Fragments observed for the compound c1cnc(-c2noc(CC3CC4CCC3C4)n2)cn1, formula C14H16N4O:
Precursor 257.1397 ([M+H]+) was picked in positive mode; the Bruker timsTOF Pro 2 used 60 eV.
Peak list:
<peaks>
65.0388[15] (C5H5+)
67.0546[92] (C5H7+)
77.0383[16]
79.0293[9] (C4H3N2+)
79.0544[24] (C6H7+)
80.0618[9] (C6H8+)
81.0707[14] (C6H9+)
91.0545[13]
93.0702[23] (C7H9+)
95.0861[100] (C7H11+)
106.0404[26]
122.0358[73]
</peaks>
Ion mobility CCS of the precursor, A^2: 164.2
